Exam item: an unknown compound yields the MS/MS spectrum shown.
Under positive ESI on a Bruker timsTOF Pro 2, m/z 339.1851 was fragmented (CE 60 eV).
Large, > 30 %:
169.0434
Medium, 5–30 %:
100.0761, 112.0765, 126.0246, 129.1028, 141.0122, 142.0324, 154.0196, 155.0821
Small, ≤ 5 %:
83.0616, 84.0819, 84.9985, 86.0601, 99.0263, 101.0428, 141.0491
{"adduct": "[M+H]+", "formula": "C16H26N4O2S", "smiles": "N(C(=O)N1CC(N2CCOCC2)CC1C)c1nc(CC)c(C)s1"}
